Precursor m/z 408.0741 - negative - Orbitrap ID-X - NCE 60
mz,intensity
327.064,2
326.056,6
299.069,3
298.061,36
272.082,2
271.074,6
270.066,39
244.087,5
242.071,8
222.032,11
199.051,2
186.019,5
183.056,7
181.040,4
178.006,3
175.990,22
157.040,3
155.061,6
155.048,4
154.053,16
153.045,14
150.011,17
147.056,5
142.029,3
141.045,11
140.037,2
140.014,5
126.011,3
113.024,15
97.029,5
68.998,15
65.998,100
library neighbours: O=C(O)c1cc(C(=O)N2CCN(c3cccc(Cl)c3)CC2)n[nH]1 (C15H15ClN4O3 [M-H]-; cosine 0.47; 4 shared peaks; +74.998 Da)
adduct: [M-H]-
formula: C21H16ClN3O4
fragments: 270.066 C17H8N3O-; 222.032 C11H9ClNO2-; 175.990 C9H3ClNO-
smiles: CCOC(=O)c1c(Nc2ccccc2Cl)oc(C=C2C=Nc3ncccc32)c1O
name: Cdc7-IN-1
